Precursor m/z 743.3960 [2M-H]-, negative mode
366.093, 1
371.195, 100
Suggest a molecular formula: C19H27F3N2O2. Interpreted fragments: 371.195 C19H26F3N2O2-. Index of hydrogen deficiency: 6. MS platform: Bruker timsTOF Pro 2. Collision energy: 20/40/60 eV combined. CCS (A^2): 265.1.
